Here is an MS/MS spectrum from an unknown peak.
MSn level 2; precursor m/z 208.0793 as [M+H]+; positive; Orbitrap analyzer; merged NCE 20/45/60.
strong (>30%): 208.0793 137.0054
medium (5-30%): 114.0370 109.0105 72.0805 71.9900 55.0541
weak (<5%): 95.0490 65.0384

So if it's [M+H]+, the molecule itself is 208.0793 - 1.0073 = 207.0720 Da.
2 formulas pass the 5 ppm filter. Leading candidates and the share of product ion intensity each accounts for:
C11H13NOS +1.2 ppm, 100%
C8H14FNO2S -4.4 ppm, 53%
Fragment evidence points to C11H13NOS; deviation +1.2 ppm, 6 rings plus double bonds.
Taking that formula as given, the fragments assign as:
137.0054 C7H5OS+, loss of pyrrolidine (C4H9N)
114.0370 C5H8NS+, loss of C6H6O
109.0105 C6H5S+, loss of C5H9NO
72.0805 C4H10N+, loss of C7H4OS
71.9900 C2H2NS+, loss of C9H12O
55.0541 C4H7+, loss of C7H7NOS
Fragment-to-structure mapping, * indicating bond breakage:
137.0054 *C(=S)c1ccccc1O
114.0370 *C(=S)N1CCCC1
72.0805 *N1CCCC1
55.0541 *CCCC*
The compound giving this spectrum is K-Ras-IN-1, C11H13NOS, SMILES Oc1ccccc1C(=S)N1CCCC1.
Any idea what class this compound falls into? Benzenoids > Phenols > 1-hydroxy-4-unsubstituted benzenoids
